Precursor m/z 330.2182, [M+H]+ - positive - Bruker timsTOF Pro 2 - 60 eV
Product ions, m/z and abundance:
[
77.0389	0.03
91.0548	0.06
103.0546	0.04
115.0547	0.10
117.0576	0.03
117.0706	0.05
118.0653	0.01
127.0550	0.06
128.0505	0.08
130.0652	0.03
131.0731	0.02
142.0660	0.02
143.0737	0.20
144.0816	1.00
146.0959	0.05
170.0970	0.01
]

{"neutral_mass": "329.2103", "fragments": "146.0959 C10H12N+; 144.0816 C10H10N+; 143.0737 C10H9N+; 128.0505 C9H6N+; 127.0550 C10H7+; 115.0547 C9H7+; 77.0389 C6H5+", "formula": "C19H27N3O2", "groups": "amide; methoxy; tertiary amine; benzene ring; indole", "smiles": "COCCN1CCCN(C(=O)Cn2cc(C)c3ccccc32)CC1", "name": "1-[4-(2-methoxyethyl)-1,4-diazepan-1-yl]-2-(3-methyl-1H-indol-1-yl)ethan-1-one"}
